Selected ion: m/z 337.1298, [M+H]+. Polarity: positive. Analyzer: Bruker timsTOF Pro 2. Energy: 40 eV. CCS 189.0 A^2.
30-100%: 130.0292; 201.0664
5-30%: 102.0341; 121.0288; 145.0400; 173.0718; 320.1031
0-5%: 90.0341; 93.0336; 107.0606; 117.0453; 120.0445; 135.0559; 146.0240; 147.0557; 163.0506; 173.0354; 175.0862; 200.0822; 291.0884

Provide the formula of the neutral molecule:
C18H16N4O3
Annotation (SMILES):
CCn1nc(C(=O)Nc2ccc(C(N)=O)cc2)c2ccccc2c1=O
